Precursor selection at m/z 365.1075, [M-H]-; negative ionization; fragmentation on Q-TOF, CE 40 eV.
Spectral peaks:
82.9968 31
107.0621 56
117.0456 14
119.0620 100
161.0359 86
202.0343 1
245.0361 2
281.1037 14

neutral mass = 366.1150
candidate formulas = C19H18N4O2S (-0.7 ppm), C15H24Cl2F4O (+2.0 ppm), C9H24FN4O6PS (+2.6 ppm), C13H20ClF5N2O2 (+3.9 ppm), C12H12F2N10O2 (+9.6 ppm); 118 CHNOPSFCl formulas within 10 ppm
formula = C19H18N4O2S
fragments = 281.1037 C15H13N4O2-, 161.0359 C8H5N2O2-, 119.0620 C7H7N2-, 117.0456 C7H5N2-, 107.0621 C6H7N2-, 82.9968 C4H3S-
rdbe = 13
smiles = C(=O)(Nc1cccc(C(=O)N2CCCC2c2ncc[nH]2)c1)c1cccs1
